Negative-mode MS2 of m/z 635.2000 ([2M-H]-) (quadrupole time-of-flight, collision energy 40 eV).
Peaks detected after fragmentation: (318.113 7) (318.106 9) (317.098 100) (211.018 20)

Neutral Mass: 318.1038
Formula: C16H18N2O3S
Fragments: 211.018 C8H7N2O3S-
Rdbe: 9
Smiles: Cc1ccccc1CC(=O)NCc1ccc(S(N)(=O)=O)cc1
